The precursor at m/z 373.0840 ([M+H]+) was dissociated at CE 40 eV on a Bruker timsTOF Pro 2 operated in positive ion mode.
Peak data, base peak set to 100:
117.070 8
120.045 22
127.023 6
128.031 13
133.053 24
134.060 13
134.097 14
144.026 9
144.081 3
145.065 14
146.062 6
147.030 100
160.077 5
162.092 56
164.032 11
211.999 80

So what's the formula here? C16H15F3N2O3S. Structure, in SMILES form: CCC1CN(S(=O)(=O)c2ccc(C(F)(F)F)nc2)c2ccccc2O1.
